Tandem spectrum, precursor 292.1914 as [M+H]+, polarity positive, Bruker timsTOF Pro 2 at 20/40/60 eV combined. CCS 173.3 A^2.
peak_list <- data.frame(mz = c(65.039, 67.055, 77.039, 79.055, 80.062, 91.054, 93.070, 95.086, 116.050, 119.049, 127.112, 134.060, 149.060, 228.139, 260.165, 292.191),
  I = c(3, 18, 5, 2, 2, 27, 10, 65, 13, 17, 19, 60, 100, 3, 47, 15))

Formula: C17H25NO3
Fragments: 149.060 C9H9O2+, 134.060 C8H8NO+, 95.086 C7H11+
Smiles: COCc1ccccc1C(=O)NC1CC(C)(OC)C1(C)C
Name: N-(3-methoxy-2,2,3-trimethylcyclobutyl)-2-(methoxymethyl)benzamide
